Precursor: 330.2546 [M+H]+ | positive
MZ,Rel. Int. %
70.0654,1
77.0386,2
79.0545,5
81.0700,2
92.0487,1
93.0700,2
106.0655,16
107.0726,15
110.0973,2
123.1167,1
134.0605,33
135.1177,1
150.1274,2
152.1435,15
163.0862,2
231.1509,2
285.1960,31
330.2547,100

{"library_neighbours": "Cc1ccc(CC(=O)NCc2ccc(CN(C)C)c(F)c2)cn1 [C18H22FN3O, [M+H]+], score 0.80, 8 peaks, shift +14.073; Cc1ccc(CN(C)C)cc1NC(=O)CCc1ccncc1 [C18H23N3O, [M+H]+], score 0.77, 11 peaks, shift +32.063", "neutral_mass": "329.2467", "formula": "C20H31N3O", "fragments": "285.1960 C18H25N2O+; 134.0605 C8H8NO+; 106.0655 C7H8N+", "smiles": "Cc1ccc(CC(=O)N2CCC3(CCC(N(C)C)CC3)CC2)cn1", "instrument": "Bruker timsTOF Pro 2", "collision_energy": "stepped 20/40/60 eV", "ccs": "193.1"}
